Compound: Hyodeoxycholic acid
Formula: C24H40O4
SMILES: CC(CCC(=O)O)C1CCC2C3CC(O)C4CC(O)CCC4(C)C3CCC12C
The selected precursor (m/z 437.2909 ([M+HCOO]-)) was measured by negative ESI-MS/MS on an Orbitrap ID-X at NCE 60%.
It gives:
strong (>30%): 391.284 [C24H39O4-] 44.998 [CHO2-]
